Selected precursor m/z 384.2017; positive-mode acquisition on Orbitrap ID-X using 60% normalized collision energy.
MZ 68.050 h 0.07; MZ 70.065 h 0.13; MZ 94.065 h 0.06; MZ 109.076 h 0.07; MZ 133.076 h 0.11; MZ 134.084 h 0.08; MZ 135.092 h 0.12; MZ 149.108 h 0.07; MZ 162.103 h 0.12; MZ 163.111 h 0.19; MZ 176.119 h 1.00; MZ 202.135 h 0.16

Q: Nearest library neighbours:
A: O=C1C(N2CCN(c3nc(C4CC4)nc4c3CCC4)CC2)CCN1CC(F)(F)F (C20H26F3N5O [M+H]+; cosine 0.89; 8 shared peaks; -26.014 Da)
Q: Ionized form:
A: [M+H]+
Q: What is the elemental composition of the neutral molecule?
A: C18H24F3N5O
Q: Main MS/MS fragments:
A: 176.119 C10H14N3+, 162.103 C9H12N3+, 135.092 C8H11N2+, 133.076 C8H9N2+, 70.065 C4H8N+
Q: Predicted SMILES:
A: Cc1cc(N2CCN(C3CCN(CC(F)(F)F)C3=O)CC2)nc(C2CC2)n1
